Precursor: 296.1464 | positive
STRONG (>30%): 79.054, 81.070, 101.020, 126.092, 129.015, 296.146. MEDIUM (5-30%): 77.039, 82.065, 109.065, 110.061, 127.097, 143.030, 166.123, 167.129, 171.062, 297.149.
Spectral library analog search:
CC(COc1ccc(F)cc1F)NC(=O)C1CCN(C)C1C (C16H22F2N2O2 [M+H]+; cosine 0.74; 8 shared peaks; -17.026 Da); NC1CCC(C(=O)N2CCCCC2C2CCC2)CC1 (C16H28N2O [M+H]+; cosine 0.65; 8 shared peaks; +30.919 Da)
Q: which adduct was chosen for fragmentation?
[M+H]+
Monoisotopic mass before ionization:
295.1384
Which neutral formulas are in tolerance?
C9H19F2N7S (+0.2 ppm), C16H19F2NO2 (+2.5 ppm), C16H22FNOS (-5.0 ppm), C11H19F6NO (+6.9 ppm), C9H16F3N7O (+7.7 ppm); 22 CHNOPSFCl formulas within 10 ppm
Assigned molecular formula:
C16H19F2NO2
Can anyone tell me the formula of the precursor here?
C16H20F2NO2+
Main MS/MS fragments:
129.015 C6H3F2O+; 101.020 C5H3F2+; 81.070 C6H9+
Which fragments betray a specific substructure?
77.039 = phenyl
Annotated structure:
C#CCC(C)(C)C(=O)NC(C)COc1ccc(F)cc1F
Substance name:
N-[1-(2,4-difluorophenoxy)propan-2-yl]-2,2-dimethylpent-4-ynamide
MS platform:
Bruker timsTOF Pro 2
Collision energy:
20/40/60 eV combined
CCS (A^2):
166.0
